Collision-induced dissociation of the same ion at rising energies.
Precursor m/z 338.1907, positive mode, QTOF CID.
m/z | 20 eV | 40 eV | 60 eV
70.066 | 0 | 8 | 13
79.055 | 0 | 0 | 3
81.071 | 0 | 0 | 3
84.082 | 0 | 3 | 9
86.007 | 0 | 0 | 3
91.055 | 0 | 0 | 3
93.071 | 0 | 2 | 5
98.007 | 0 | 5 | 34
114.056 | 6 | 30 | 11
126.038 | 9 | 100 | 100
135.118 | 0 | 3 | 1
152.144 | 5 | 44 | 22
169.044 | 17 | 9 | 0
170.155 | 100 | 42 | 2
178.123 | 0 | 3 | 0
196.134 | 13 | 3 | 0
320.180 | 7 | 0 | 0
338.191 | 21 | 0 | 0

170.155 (C10H20NO+) is most intense at low collision energy but is overtaken by 126.038 (C6H8NS+) at high collision energy.
1. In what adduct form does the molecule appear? [M+H]+
2. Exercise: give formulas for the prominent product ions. 196.134 C11H18NO2+, 170.155 C10H20NO+, 169.044 C7H9N2OS+, 152.144 C10H18N+, 126.038 C6H8NS+, 98.007 C4H4NS+, 70.066 C4H8N+
3. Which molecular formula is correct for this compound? C17H27N3O2S
4. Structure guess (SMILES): CCC(NC(=O)N1CCCC1C1CCCCC1O)c1nccs1
5. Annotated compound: 2-(2-hydroxycyclohexyl)-N-[1-(1,3-thiazol-2-yl)propyl]pyrrolidine-1-carboxamide
